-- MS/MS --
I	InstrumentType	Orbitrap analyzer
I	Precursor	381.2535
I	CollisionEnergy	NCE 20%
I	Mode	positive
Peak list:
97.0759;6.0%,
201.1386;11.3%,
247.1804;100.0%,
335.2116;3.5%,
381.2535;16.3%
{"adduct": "[M+H]+", "formula": "C24H32N2O2", "precursor_ion": "C24H33N2O2+", "fragments": "335.2116 C22H27N2O+; 247.1804 C15H23N2O+; 201.1386 C13H17N2+; 97.0759 C5H9N2+", "class": "Organic oxygen compounds > Organooxygen compounds > Carbonyl compounds", "smiles": "CCOC(CN1CCN(CC(C)C(=O)c2ccccc2)CC1)c1ccccc1", "name": "Eprazinone"}
